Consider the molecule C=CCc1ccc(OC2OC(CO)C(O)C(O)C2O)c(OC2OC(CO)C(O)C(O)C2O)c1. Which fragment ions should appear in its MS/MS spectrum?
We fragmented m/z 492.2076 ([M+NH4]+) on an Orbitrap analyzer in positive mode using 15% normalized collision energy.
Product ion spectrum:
85.028|267, 97.028|57, 127.039|203, 145.050|949, 151.075|1000, 163.060|645, 180.087|46, 271.081|36, 289.092|69, 325.113|460
